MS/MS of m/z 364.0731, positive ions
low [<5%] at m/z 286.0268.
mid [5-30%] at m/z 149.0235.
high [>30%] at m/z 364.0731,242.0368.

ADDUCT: [M+H-H2O]+
FORMULA: C21H16ClNO4
FRAGMENTS: 242.0368 C14H9ClNO+, 149.0235 C8H5O3+
GROUPS: amide, alcohol, benzene ring, aryl chloride
SMILES: c1cccc(C(O)c2cc(Cl)ccc2NC(=O)c2ccc3c(c2)OCO3)c1
INSTRUMENT: Orbitrap ID-X
COLLISION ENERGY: 20% (normalized)
